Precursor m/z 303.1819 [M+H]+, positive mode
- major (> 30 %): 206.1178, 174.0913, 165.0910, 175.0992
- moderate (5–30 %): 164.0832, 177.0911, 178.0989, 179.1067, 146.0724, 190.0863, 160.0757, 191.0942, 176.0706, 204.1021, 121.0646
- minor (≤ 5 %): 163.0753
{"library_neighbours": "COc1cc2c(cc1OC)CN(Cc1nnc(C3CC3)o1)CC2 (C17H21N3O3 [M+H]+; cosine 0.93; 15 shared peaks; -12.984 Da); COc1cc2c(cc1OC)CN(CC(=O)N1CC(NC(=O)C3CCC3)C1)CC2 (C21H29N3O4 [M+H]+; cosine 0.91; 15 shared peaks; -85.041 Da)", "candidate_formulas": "C9H22N10S (-1.1 ppm), C16H22N4O2 (+1.2 ppm), C13H23FN4O3 (-2.6 ppm), C11H23ClN8 (+4.0 ppm); 10 CHNOPSFCl formulas within 5 ppm", "formula": "C16H22N4O2", "fragments": "206.1178 C12H16NO2+, 179.1067 C11H15O2+, 178.0989 C11H14O2+, 177.0911 C11H13O2+, 175.0992 C11H13NO+, 174.0913 C11H12NO+, 165.0910 C10H13O2+, 164.0832 C10H12O2+", "smiles": "COc1cc2c(cc1OC)CN(Cc1nnc(C)n1C)CC2", "instrument": "Orbitrap ID-X", "collision_energy": "NCE 60"}
